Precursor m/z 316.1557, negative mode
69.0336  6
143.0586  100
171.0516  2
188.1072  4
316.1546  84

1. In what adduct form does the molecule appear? [M-H]-
2. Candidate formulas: C18H23NO4 (+0.8 ppm), C11H20F5N5 (-2.9 ppm), C13H23F4NO3 (+5.0 ppm), C8H25Cl2N9 (+6.2 ppm); 27 CHNOPSFCl formulas within 10 ppm
3. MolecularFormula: C18H23NO4
4. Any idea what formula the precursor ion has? C18H22NO4-
5. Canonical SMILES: CC1(C(=O)N2CCC(O)(C(=O)O)CC2)CCCc2ccccc21
6. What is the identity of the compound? 4-hydroxy-1-(1-methyl-1,2,3,4-tetrahydronaphthalene-1-carbonyl)piperidine-4-carboxylic acid
7. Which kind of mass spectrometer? Bruker timsTOF Pro 2
8. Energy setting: 40 eV
9. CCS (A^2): 180.8
